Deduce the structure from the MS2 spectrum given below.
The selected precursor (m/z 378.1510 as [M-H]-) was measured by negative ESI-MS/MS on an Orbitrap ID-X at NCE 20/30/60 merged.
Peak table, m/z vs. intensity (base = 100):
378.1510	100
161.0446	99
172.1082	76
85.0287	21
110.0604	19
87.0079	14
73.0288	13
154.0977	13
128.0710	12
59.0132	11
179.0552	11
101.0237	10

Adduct [M-H]- -> M = 378.1510 + 1.0073 = 379.1583 Da
How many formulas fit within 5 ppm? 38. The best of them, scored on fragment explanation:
C13H20F3N7O3 +0.8 ppm, 100%
C15H26FN3O5S +1.5 ppm, 96%
C14H25N3O9 -2.1 ppm, 100%
C10H21F4N7O4 -2.2 ppm, 100%
C11H25F3N5O4P -3.6 ppm, 100%
Fragment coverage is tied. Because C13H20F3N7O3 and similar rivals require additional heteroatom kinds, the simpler C14H25N3O9 is chosen (-2.1 ppm; RDBE 4).
Annotated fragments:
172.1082 C7H14N3O2-, loss of C7H10O7
161.0446 C6H9O5-, loss of C8H15N3O4
110.0604 C6H8NO-, loss of C8H16N2O8
87.0079 C3H3O3-, loss of C11H21N3O6
85.0287 C4H5O2-, loss of C10H19N3O7
Candidate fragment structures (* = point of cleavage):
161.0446 *C1C(O)C(O)C(O)C(O)C1O
110.0604 *C1CC(N)C(*)OC1C
Our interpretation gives Kasuminl (C14H25N3O9): CC1OC(OC2C(O)C(O)C(O)C(O)C2O)C(N)CC1N=C(N)C(=O)O
What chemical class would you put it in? Carbohydrates and carbohydrate conjugates
